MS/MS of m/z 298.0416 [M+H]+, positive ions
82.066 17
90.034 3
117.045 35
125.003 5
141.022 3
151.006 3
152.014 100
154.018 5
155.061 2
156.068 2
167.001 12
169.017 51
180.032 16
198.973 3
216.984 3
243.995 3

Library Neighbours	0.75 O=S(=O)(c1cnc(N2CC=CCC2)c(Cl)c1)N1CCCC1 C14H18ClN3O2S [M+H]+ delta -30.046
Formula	C12H12ClN3O2S
Smiles	CC#CCN(C)S(=O)(=O)c1c[nH]c2ncc(Cl)cc12
Name	N-(but-2-yn-1-yl)-5-chloro-N-methyl-1H-pyrrolo[2,3-b]pyridine-3-sulfonamide
Instrument	Bruker timsTOF Pro 2
Collision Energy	40 eV
Ccs	167.1
